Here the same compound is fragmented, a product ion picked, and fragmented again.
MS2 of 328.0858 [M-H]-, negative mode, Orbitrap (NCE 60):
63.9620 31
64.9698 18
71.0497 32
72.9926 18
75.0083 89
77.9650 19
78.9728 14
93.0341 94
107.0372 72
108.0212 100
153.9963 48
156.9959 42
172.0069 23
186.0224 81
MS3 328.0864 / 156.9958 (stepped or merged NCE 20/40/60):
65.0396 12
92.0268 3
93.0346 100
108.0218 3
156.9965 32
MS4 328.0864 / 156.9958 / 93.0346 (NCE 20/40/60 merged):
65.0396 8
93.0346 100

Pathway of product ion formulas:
C14H18NO6S-, minus C8H13NO3 gives C6H5O3S-, minus O2S gives C6H5O-
{"formula": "C14H19NO6S", "smiles": "COc1ccccc1S(=O)(=O)N1CCC(OCC(=O)O)CC1"}
